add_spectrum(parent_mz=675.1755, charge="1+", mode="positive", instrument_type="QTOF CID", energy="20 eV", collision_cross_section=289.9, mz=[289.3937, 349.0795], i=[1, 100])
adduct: [2M+Na]+
formula: C14H18N2O5S
